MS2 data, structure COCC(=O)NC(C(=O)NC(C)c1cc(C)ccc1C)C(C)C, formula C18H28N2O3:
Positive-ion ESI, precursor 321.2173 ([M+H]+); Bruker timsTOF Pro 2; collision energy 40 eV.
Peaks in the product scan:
High (>30%) | 133.1020
Mid (5-30%) | 105.0701 131.0862 144.1033
Low (<5%) | 84.0817 91.0545 115.0547
Ion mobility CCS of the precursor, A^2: 182.1
